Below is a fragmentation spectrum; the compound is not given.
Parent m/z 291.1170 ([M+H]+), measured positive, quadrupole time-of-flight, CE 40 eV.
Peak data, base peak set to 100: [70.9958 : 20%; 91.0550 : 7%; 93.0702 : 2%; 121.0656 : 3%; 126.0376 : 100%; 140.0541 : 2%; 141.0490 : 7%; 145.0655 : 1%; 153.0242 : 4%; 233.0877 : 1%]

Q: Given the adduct [M+H]+, what is the neutral mass? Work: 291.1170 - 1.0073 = 290.1097 Da.
Of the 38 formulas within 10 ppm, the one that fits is C15H18N2O2S (+2.8 ppm, RDBE 8).
So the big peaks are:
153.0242 C7H7NOS+, loss of C8H12NO
141.0490 C6H9N2S+, loss of C9H10O2
126.0376 C6H8NS+, loss of C9H11NO2
121.0656 C8H9O+, loss of C7H10N2OS
91.0550 C7H7+, loss of C8H12N2O2S
Here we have N-[(2-ethyl-1,3-thiazol-4-yl)methyl]-2-(4-methylphenoxy)acetamide, C15H18N2O2S, whose SMILES is C(NC(=O)COc1ccc(C)cc1)c1csc(CC)n1.
